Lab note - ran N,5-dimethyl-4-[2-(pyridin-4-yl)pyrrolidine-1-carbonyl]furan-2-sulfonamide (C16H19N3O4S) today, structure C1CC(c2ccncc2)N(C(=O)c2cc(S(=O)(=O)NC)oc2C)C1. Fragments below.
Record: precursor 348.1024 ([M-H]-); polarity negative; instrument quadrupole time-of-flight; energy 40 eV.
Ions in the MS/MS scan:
dominant [above 30% of base peak]: [93.9973, 176.0724, 185.0716, 227.0825]
intermediate [5-30%]: [83.0153, 123.0317, 145.0754, 255.1111]
Ion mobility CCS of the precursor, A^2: 185.9
